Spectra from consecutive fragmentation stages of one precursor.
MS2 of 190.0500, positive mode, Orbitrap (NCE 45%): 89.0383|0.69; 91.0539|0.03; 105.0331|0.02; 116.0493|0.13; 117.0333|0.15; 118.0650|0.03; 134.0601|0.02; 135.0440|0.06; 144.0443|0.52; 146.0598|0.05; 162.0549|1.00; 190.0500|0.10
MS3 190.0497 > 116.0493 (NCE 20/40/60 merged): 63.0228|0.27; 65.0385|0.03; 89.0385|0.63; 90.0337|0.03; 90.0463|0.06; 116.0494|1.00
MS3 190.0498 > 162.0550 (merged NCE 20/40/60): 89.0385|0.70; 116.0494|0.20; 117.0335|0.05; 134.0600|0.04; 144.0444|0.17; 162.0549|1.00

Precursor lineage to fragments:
C10H8NO3+ -(C2H2O3)-> C8H6N+
C10H8NO3+ -(CO)-> C9H8NO2+
1. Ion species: [M+H]+
2. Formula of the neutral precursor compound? C10H7NO3
3. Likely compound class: Isoquinolines and derivatives
4. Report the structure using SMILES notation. O=C(O)c1cc2ccccc2c(=O)[nH]1
